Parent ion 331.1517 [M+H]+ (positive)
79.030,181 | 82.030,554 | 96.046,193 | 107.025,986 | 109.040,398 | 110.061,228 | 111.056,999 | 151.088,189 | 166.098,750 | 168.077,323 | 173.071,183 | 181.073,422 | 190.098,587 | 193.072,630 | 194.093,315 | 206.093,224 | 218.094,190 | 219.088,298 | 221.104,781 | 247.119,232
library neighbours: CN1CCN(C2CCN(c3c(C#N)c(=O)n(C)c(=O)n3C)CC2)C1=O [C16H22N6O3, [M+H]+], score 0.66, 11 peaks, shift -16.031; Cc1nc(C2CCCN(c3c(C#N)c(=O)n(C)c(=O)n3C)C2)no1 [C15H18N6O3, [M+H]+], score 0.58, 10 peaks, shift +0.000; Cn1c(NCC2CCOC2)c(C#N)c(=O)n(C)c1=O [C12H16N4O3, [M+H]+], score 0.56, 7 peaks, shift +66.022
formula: C15H18N6O3
fragments: 221.104 C10H13N4O2+, 193.072 C8H9N4O2+, 166.098 C8H12N3O+, 111.056 C5H7N2O+, 107.025 C5H3N2O+
groups: nitrile; piperidine; pyrimidine
smiles: Cc1noc(C2CCCN(c3c(C#N)c(=O)n(C)c(=O)n3C)C2)n1
instrument: Bruker timsTOF Pro 2
collision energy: 40 eV
ccs: 169.6
